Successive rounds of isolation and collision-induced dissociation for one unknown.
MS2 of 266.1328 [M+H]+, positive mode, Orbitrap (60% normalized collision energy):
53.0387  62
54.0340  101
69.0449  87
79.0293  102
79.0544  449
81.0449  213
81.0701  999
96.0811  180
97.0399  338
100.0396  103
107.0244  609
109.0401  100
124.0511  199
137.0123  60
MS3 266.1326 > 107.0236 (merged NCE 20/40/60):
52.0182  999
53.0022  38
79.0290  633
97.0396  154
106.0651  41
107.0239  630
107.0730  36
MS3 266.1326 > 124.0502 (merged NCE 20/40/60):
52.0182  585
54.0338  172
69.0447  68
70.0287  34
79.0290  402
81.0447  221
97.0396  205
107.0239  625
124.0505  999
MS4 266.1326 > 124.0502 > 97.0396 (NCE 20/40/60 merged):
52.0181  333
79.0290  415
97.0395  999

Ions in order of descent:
C13H20N3OS+ -(C8H17NS)-> C5H3N2O+
C13H20N3OS+ -(C8H14S)-> C5H6N3O+ -(CHN)-> C4H5N2O+
1. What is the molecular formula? C13H19N3OS
2. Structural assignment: C(=O)(NC1CCCC(SCC)C1)c1cncnc1
